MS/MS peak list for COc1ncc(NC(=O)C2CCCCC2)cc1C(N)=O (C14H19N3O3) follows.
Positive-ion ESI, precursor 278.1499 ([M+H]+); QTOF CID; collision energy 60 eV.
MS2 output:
strong (>30%): 108.032 93.045 83.086 80.037
medium (5-30%): 121.040 95.061 82.029 66.033
Ion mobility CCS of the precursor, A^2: 172.0
